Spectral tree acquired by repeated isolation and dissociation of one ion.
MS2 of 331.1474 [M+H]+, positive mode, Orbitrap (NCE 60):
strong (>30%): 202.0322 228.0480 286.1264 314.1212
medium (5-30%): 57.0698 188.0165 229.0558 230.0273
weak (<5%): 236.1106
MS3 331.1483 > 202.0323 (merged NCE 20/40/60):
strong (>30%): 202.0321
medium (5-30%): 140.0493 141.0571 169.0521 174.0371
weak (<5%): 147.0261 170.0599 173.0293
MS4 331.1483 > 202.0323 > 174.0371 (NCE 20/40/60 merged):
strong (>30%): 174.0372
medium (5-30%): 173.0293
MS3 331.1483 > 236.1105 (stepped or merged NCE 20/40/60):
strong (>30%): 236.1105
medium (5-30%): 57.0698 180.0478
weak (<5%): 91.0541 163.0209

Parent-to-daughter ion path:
C18H23N2O2S+ -(C7H15NO)-> C11H8NOS+ -(CO)-> C10H8NS+
C18H23N2O2S+ -(C5H5NO)-> C13H18NOS+
{"formula": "C18H22N2O2S", "name": "7-tert-butyl-2-(furan-2-yl)-1,2,5,6,7,8-hexahydro[1]benzothieno[2,3-d]pyrimidin-4-ol", "smiles": "CC(C)(C)C1CCc2c(sc3c2C(=O)NC(c2ccco2)N3)C1"}
